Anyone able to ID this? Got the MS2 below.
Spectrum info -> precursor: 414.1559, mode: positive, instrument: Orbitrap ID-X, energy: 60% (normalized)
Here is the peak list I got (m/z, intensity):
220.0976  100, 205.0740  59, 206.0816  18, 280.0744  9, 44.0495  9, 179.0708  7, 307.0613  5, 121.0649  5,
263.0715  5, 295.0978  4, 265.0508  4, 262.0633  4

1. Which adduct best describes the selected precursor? [M+H]+
2. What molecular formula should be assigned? C22H23NO7
3. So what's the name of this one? noscapine
4. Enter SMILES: COc1ccc2c(c1OC)C(=O)OC2C1c2c(cc3c(c2OC)OCO3)CCN1C
